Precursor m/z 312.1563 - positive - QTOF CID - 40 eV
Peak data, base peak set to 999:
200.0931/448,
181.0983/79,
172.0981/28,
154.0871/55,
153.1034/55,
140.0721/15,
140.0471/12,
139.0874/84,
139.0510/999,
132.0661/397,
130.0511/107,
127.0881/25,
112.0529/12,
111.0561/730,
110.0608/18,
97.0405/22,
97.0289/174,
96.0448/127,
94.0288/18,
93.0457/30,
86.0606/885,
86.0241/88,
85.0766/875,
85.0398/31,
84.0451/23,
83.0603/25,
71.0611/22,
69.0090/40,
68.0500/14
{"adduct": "[M+H]+", "formula": "C14H21N3O5", "smiles": "CCCc1noc(CCCC(=O)N2CCOC(C(=O)O)C2)n1", "name": "4-[4-(3-propyl-1,2,4-oxadiazol-5-yl)butanoyl]morpholine-2-carboxylic acid"}
